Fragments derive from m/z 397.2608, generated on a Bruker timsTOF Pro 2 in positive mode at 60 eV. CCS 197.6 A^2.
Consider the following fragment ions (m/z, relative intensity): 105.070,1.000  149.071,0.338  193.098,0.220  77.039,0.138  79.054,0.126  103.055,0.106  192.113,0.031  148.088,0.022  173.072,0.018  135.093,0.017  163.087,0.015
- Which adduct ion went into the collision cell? [M+H]+
- Which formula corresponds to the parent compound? C23H32N4O2
- Top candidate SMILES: Cc1ccccc1CN1CCCN(C(=O)c2nn(C)c3c2CC(C)OC3C)CC1
